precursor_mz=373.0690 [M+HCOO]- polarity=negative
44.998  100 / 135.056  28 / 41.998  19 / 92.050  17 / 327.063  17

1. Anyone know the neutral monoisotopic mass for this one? 328.0704
2. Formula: C17H16N2OS2
3. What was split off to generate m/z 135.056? C11H10O2S2
4. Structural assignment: c1ccc(NC(=O)NCCc2ccc(-c3cccs3)s2)cc1
5. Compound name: 3-(2-{[2,2'-bithiophene]-5-yl}ethyl)-1-phenylurea
6. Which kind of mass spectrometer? Orbitrap ID-X
7. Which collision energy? NCE 15/20/60 merged
